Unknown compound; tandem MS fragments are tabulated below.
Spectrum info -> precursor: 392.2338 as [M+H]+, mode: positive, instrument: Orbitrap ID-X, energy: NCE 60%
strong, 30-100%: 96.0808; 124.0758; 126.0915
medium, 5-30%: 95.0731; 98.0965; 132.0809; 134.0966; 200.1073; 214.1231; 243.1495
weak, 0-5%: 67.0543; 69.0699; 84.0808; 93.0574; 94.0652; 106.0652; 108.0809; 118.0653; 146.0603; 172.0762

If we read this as [M+H]+, the neutral should be 392.2338 - 1.0073 = 391.2265 Da.
Within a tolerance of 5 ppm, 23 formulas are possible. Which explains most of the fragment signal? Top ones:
C24H29N3O2 +1.4 ppm, 100%
C21H30FN3O3 -1.5 ppm, 100%
C22H34NO3P -2.8 ppm, 95%
C23H34ClNO2 -3.3 ppm, 95%
Rather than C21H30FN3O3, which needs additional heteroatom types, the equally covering C24H29N3O2 is selected (+1.4 ppm, RDBE 12).
Breaking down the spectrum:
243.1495 C15H19N2O+, loss of C9H11NO
214.1231 C14H16NO+, loss of C10H14N2O
134.0966 C9H12N+, loss of C15H18N2O2
132.0809 C9H10N+, loss of C15H20N2O2
126.0915 C7H12NO+, loss of C17H18N2O
124.0758 C7H10NO+, loss of C17H20N2O
96.0808 C6H10N+, loss of C18H20N2O2
Matched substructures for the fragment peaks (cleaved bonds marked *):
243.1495 *CN1CCC(C(=O)N2CCc3ccccc32)CC1
214.1231 *CCC(CC*)C(=O)N1CCc2ccccc21
96.0808 *CN1CCC(*)CC1
Pretty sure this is Cc1cc(C)cc(NC(=O)CN2CCC(C(=O)N3CCc4ccccc43)CC2)c1 - formula checks out as C24H29N3O2.
